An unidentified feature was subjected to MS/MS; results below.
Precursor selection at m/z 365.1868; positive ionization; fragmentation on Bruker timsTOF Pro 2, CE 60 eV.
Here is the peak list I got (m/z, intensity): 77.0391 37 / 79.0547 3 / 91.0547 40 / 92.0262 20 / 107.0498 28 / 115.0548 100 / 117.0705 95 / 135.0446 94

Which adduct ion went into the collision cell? [M+H]+
How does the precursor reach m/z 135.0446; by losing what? C14H18N2O
List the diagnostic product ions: 135.0446 = methylenedioxybenzyl or methoxybenzoyl; 77.0391 = phenyl
Candidate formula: C22H24N2O3
How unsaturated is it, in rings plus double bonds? 12
What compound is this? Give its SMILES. COc1ccc(C(=O)N2CCN(C(=O)C3(c4ccccc4)CC3)CC2)cc1
